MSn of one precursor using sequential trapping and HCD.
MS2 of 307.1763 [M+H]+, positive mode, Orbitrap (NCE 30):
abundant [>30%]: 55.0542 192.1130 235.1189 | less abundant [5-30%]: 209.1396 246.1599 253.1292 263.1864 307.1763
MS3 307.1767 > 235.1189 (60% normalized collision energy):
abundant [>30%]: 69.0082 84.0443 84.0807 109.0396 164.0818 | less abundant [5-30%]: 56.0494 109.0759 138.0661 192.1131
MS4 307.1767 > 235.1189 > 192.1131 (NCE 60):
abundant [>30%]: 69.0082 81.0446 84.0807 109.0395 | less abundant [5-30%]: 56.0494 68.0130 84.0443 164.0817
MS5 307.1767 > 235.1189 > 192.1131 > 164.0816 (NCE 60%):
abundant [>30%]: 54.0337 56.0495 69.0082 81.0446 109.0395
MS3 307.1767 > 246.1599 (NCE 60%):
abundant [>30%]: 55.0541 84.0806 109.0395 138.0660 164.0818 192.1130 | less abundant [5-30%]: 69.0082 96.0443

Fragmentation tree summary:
C15H23N4O3+ -(C4H8O)-> C11H15N4O2+ -(CHNO)-> C10H14N3O+ -(C2H4)-> C8H10N3O+
C15H23N4O3+ -(CH3NO2)-> C14H20N3O+
Q: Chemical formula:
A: C15H22N4O3
Q: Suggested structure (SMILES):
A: Cc1cc(=O)[nH]c(N2CCCC(NC(=O)OCC3CC3)C2)n1
